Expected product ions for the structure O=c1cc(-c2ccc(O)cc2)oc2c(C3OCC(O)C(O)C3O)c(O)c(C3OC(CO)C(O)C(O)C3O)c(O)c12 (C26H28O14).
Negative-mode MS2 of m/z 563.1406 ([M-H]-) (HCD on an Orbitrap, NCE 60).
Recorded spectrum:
# MZ | I | ion
296.0678 | 224 | C17H12O5-
297.0755 | 691 | C17H13O5-
311.0548 | 169 | C17H11O6-
323.0547 | 176 | C18H11O6-
325.0705 | 477 | C18H13O6-
353.0653 | 1000 | C19H13O7-
365.0655 | 203 | C20H13O7-
383.0762 | 439 | C20H15O8-
